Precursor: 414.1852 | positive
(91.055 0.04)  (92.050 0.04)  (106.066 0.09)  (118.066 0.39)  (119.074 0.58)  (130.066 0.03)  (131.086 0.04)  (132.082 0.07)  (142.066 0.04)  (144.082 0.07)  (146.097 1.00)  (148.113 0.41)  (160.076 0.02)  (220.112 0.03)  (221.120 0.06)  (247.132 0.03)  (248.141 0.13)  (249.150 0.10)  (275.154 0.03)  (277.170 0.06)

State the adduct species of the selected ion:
[M+H]+
Molecular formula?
C22H27N3O3S
Diagnostic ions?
91.055 = benzyl/tropylium
Structure, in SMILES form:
CN(C)S(=O)(=O)c1cccc2c1CCN(C(=O)C1(c3cccnc3)CCCC1)C2
MS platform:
Bruker timsTOF Pro 2
Collision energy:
60 eV
CCS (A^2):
188.7
